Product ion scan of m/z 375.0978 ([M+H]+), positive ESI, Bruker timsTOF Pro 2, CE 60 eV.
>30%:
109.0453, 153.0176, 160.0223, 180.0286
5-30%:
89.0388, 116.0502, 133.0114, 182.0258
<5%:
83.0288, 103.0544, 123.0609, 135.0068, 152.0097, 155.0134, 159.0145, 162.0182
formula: C19H16F2N2O2S
precursor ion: C19H17F2N2O2S+
name: 2-[4-(2-fluorophenyl)-2-oxo-2,3-dihydro-1,3-thiazol-3-yl]-N-[2-(4-fluorophenyl)ethyl]acetamide
smiles: O=C(Cn1c(-c2ccccc2F)csc1=O)NCCc1ccc(F)cc1
